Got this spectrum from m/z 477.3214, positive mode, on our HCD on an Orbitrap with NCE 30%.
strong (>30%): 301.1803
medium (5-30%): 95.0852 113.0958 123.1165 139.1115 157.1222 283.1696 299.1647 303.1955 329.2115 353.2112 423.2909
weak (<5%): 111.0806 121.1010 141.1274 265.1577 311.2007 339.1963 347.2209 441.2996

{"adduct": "[M+H-H2O]+", "neutral_mass": "494.3244", "precursor_ion": "C28H45O6+", "fragments": "301.1803 C19H25O3+, 113.0958 C7H13O+, 95.0852 C7H11+", "formula": "C28H46O7", "rdbe": "6", "class": "Lipids and lipid-like molecules > Steroids and steroid derivatives > Bile acids, alcohols and derivatives", "np_class": "Terpenoids > Steroids > Ecdysteroids", "groups": "ketone, alcohol, steroid-type tetracycle", "smiles": "CC(CC(O)C(C)(O)C1CCC2(O)C3=CC(=O)C4CC(O)C(O)CC4(C)C3CCC12C)C(C)(C)O", "name": "Makisteron-A", "reported_from": "Taxus cuspidata, Rhaponticum carthamoides, Tinospora hainanensis, Tinospora cordifolia and others"}
